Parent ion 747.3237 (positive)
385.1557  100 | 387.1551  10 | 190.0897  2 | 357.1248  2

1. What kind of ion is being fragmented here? [2M+Na]+
2. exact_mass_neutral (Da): 362.1664
3. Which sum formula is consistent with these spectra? C19H26N2O3S
4. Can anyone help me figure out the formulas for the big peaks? 385.1557 C19H26N2NaO3S+
5. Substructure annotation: amide; sulfonamide; benzene ring; pyrrolidine
6. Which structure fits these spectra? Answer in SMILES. CCCCS(=O)(=O)N1CCCC1C(=O)N1C2CCC1c1ccccc12
7. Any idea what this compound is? 11-[1-(butane-1-sulfonyl)pyrrolidine-2-carbonyl]-11-azatricyclo[6.2.1.0,2,7]undeca-2,4,6-triene
8. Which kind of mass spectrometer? Bruker timsTOF Pro 2
9. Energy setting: stepped 20/40/60 eV
10. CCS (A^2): 273.1
